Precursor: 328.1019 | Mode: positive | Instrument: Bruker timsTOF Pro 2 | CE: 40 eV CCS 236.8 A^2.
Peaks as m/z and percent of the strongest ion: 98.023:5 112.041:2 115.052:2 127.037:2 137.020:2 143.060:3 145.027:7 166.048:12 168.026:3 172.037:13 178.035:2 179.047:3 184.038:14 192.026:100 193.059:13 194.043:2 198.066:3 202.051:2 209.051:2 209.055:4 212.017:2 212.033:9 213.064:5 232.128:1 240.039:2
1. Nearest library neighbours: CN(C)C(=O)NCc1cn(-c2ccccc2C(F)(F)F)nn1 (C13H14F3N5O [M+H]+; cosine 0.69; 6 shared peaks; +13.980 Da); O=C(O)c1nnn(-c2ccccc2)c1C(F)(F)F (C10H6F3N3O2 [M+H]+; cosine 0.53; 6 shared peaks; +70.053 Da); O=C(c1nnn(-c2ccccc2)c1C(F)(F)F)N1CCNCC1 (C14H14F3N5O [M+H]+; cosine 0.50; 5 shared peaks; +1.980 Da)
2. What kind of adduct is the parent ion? [M+H]+
3. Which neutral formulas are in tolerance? C13H12F3N5O2 (+1.0 ppm), C12H19F2NO5S (-1.8 ppm), C7H14F5N5O4 (-6.0 ppm); 61 CHNOPSFCl formulas within 10 ppm
4. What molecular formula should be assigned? C13H12F3N5O2
5. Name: 3-({1-[2-(trifluoromethyl)phenyl]-1H-1,2,3-triazol-4-yl}formamido)propanamide
6. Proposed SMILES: NC(=O)CCNC(=O)c1cn(-c2ccccc2C(F)(F)F)nn1
